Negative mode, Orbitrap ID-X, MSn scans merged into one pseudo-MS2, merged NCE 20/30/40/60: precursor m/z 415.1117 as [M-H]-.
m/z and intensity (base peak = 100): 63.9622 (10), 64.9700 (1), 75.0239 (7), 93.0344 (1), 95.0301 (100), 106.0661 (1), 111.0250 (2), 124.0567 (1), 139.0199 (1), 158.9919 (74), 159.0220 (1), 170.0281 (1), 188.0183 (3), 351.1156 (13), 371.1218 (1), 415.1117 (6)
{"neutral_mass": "416.1206", "precursor_ion": "C21H20FN2O4S-", "fragments": "188.0183 C7H7FNO2S-; 158.9919 C6H4FO2S-; 95.0301 C6H4F-; 75.0239 C6H3-; 63.9622 O2S-", "formula": "C21H21FN2O4S", "rdbe": "12", "groups": "carboxylic acid; sulfonamide; benzene ring; indole; aryl fluoride", "smiles": "CN(C1CCc2c(CC(=O)O)c3ccccc3n2C1)S(=O)(=O)c1ccc(F)cc1"}
